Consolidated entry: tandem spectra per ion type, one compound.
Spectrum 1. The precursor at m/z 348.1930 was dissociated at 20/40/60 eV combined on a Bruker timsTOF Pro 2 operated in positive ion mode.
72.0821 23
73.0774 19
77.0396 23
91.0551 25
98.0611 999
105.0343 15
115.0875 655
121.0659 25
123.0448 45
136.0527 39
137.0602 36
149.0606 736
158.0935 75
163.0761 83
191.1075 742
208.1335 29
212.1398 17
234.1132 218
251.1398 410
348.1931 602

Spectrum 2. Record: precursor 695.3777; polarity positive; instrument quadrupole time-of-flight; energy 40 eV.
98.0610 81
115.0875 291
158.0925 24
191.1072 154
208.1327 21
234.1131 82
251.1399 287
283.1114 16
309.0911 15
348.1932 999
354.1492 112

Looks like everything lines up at 347.1857 from 348.1930 as [M+H]+, 347.1852 from 695.3777 as [2M+H]+ neutral.
formula: C18H25N3O4
fragments: from the [M+H]+ precursor, 251.1398 C13H19N2O3+; 191.1075 C12H15O2+; 149.0606 C9H9O2+; 115.0875 C5H11N2O+; 98.0611 C5H8NO+
smiles: CN1CC(NC(=O)NCC(C)(C)c2ccc3c(c2)OCCO3)CC1=O
